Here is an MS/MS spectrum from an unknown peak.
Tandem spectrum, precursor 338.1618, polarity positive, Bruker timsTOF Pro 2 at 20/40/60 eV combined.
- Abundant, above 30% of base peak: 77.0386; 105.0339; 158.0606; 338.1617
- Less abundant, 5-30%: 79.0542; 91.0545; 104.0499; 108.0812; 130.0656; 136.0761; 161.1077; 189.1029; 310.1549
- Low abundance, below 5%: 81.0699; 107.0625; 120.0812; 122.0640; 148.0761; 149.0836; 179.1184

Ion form [M+H]+; neutral M computed as 338.1618 - 1.0073 = 337.1545.
Formula: C18H19N5O2, +1.9 ppm, RDBE 12 (one of 38 candidates at 10 ppm).
What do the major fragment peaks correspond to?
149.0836 C7H9N4+, loss of C11H11NO2
136.0761 C8H10NO+, loss of C10H10N4O
108.0812 C7H10N+, loss of C11H10N4O2
105.0339 C7H5O+, loss of C11H15N5O; benzoyl
104.0499 C7H6N+, loss of C11H14N4O2
79.0542 C6H7+, loss of C12H13N5O2
77.0386 C6H5+, loss of C12H15N5O2; phenyl
Verdict: n1(Cc2noc3c2CCCC3)cc(CNC(=O)c2ccccc2)nn1 (formula C18H19N5O2).
